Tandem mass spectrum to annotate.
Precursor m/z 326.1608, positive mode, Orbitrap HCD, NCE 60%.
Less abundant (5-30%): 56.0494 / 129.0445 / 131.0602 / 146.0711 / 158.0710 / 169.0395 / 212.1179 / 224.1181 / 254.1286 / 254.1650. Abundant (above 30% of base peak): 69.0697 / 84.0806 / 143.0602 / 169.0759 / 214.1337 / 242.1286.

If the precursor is [M+H]+, then M = 326.1608 - 1.0073 = 325.1535 Da.
Neutral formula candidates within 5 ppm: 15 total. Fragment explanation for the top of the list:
C17H19N5O2 -1.1 ppm, 100%
C12H20ClN9 +1.6 ppm, 73%
C9H21ClFN9O -2.0 ppm, 60%
C12H19F4N5O +2.9 ppm, 61%
C14H20FN5O3 -4.6 ppm, 68%
Fragment-based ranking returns C17H19N5O2; error = -1.1 ppm, RDBE = 11.
Product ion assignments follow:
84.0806 C5H10N+, loss of C12H10N4O2; tetrahydropyridinium (piperidine type)
69.0697 C5H9+, loss of C12H11N5O2
56.0494 C3H6N+, loss of C14H14N4O2
The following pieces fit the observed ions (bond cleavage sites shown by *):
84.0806 *N1CCCCC1
69.0697 *CCCCC*
Output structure CCOC(=O)c1nnn2c1nc(N1CCCCC1)c1ccccc12, formula C17H19N5O2.
